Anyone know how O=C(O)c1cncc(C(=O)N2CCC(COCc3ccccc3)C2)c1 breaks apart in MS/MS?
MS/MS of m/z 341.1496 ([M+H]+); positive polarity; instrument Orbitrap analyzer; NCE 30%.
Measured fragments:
| m/z | rel. int. | ion |
|---|---|---|
| 84.0807 | 6 | C5H10N+ |
| 91.0541 | 100 | C7H7+ |
| 152.0342 | 10 | C7H6NO3+ |
| 190.1227 | 11 | C12H16NO+ |
| 341.1493 | 6 | C19H21N2O4+ |
